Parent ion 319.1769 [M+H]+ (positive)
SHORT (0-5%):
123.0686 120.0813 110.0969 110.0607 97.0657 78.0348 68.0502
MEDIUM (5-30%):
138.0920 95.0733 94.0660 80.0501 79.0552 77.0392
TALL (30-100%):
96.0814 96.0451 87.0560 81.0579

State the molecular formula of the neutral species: C16H22N4O3
Give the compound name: 3-[1-(3,5-dimethyl-1,2-oxazol-4-yl)propan-2-yl]-1-[2-(pyridin-3-yloxy)ethyl]urea
SMILES: c1ncccc1OCCNC(=O)NC(C)Cc1c(C)noc1C
Instrument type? Bruker timsTOF Pro 2
CE: 60 eV
CCS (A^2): 166.4
